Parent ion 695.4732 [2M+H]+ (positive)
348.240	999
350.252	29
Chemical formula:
C18H29N5O2
What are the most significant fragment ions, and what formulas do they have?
348.240 C18H30N5O2+
Which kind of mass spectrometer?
Bruker timsTOF Pro 2
Which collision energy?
20 eV
Collision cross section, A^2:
271.7
